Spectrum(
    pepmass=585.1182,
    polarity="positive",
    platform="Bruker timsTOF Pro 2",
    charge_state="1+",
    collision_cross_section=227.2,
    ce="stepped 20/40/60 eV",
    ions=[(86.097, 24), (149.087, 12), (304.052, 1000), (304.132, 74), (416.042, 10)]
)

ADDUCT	[2M+Na]+
FORMULA	C12H12FN3O2S
SMILES	Cc1cc(C)nc(NS(=O)(=O)c2cccc(F)c2)n1
